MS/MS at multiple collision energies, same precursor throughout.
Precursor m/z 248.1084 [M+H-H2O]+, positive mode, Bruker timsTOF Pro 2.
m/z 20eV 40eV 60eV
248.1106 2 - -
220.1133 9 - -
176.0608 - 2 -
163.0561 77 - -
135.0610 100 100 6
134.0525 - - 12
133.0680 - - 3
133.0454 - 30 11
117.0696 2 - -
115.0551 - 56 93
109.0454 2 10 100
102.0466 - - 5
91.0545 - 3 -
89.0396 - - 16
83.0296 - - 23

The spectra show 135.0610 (C9H8F+) as the strongest signal at low energy, with 109.0454 (C7H6F+) taking its place at high energy.
1. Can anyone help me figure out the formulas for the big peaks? 163.0561 C10H8FO+; 135.0610 C9H8F+; 134.0525 C9H7F+; 133.0454 C9H6F+; 109.0454 C7H6F+
2. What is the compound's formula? C14H16FNO3
3. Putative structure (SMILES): C1CC1(C(=O)N(CC)CC(=O)O)c1ccccc1F
